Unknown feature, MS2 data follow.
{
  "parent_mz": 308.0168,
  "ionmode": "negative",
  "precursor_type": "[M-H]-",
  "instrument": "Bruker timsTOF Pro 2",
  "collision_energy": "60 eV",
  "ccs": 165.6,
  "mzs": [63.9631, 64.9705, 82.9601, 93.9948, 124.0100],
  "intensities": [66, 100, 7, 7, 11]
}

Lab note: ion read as [M-H]-, so M = 308.0168 + 1.0073 = 309.0241 Da.
Mass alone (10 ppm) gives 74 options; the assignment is C11H13ClFNO4S, error +0.9 ppm, RDBE 5.
Subformula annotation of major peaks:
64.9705 HO2S-, loss of C11H11ClFNO2
63.9631 O2S-, loss of C11H12ClFNO2
Formula C11H13ClFNO4S - structure O=S(=O)(c1cc(Cl)c(C)c(C(=O)O)c1)N(C)CCF.
